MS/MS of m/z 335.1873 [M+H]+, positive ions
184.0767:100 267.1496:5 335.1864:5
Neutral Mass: 334.1794
Candidate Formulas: C8H25F2N8O2P (-1.8 ppm), C20H22N4O (+2.0 ppm), C17H28F2O2S (+6.6 ppm); 32 CHNOPSFCl formulas within 10 ppm
Formula: C20H22N4O
Fragments: 267.1496 C17H19N2O+, 184.0767 C12H10NO+
Rdbe: 12
Smiles: C=CCn1cc(C(=O)N2CCCC2Cn2cccn2)c2ccccc21
Instrument: Bruker timsTOF Pro 2
Collision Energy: 20 eV
Ccs: 183.9
